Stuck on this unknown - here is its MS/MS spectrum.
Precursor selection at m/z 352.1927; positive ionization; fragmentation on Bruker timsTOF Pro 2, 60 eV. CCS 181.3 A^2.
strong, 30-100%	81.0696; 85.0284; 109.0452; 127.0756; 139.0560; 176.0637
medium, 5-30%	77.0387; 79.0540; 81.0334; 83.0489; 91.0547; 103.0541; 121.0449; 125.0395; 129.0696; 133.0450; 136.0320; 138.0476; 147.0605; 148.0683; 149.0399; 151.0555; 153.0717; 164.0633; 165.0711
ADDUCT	[M+H]+
FORMULA	C19H26FNO4
GROUPS	amide; methoxy; benzene ring; aryl fluoride
SMILES	COc1cccc(C2(NC(=O)CCC3CCCO3)CCOCC2)c1F
